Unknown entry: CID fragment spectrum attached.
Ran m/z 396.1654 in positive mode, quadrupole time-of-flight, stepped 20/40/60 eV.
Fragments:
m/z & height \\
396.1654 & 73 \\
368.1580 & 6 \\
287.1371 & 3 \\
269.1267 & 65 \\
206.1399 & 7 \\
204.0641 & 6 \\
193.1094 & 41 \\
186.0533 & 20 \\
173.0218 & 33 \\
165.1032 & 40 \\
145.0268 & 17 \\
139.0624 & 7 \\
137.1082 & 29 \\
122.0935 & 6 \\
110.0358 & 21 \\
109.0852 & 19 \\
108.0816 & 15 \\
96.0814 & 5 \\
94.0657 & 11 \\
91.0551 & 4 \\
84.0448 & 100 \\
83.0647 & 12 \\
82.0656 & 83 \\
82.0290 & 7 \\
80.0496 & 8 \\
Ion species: [M+H]+. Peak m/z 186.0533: C9H7F3N+. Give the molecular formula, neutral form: C18H20F3N5O2. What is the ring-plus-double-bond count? 10. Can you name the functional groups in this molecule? amide, benzene ring, piperidine, trifluoromethyl. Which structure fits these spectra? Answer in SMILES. CN(C(=O)c1ccc(C(F)(F)F)cc1)C1CCN(C(=O)c2cn(C)nn2)CC1. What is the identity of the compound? N-methyl-N-[1-(1-methyl-1H-1,2,3-triazole-4-carbonyl)piperidin-4-yl]-4-(trifluoromethyl)benzamide.
